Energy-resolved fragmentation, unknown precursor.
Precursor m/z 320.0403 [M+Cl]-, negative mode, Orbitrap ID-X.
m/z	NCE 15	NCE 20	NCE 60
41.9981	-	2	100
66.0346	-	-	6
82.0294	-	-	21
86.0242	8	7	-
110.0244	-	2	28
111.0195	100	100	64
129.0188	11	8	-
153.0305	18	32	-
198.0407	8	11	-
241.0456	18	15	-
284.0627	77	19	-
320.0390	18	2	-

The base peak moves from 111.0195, C4H3N2O2-, at the lowest energy to 41.9981, CNO-, at the highest.
Assign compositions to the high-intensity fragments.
284.0627 C9H10N5O6-, 241.0456 C9H9N2O6-, 198.0407 C8H8NO5-, 153.0305 C6H5N2O3-, 111.0195 C4H3N2O2-, 110.0244 C5H4NO2-, 41.9981 CNO-
What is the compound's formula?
C9H11N5O6
Canonical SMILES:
[N-]=[N+]=NC1(CO)OC(n2ccc(=O)[nH]c2=O)C(O)C1O
